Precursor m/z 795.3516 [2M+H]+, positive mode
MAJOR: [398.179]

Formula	C21H21F2N5O
Precursor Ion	C42H43F4N10O2+
Fragments	398.179 C21H22F2N5O+
Instrument	Bruker timsTOF Pro 2
Collision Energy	20 eV
Ccs	269.1
